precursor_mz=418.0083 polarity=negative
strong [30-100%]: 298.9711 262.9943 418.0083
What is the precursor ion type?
[M-H]-
Which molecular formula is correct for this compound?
C18H14ClN3O3S2
Calculate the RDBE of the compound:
13
Q: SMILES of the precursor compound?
O=C(Nc1ccccc1)NS(=O)(=O)c1cnccc1Sc1ccccc1Cl
Which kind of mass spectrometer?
Orbitrap ID-X
Which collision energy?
NCE 20
